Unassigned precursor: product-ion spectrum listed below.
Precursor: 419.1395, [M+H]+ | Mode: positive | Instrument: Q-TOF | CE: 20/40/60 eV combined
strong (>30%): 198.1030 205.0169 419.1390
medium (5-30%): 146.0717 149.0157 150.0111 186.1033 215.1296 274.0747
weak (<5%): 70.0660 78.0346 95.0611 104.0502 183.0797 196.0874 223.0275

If [M+H]+ is correct, the neutral compound is 419.1395 - 1.0073 = 418.1322 Da.
With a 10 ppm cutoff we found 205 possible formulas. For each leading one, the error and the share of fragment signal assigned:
C20H18N8OS -0.5 ppm, 100%
C14H17F3N8O4 -0.6 ppm, 100%
C22H19ClN6O +3.2 ppm, 100%
Spectrum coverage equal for C22H19ClN6O and C20H18N8OS. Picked C22H19ClN6O, +3.2 ppm, RDBE 16.
Product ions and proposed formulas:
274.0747 C14H13ClN3O+, loss of C8H7N3
215.1296 C12H15N4+, loss of C10H5ClN2O
205.0169 C10H6ClN2O+, loss of C12H14N4
198.1030 C12H12N3+, loss of C10H8ClN3O
146.0717 C8H8N3+, loss of C14H12ClN3O
Final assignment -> 5-{1-[5-(2-chlorophenyl)-1H-pyrazole-3-carbonyl]pyrrolidin-2-yl}-3-phenyl-1H-1,2,4-triazole, C22H19ClN6O, O=C(c1cc(-c2ccccc2Cl)[nH]n1)N1CCCC1c1nc(-c2ccccc2)n[nH]1
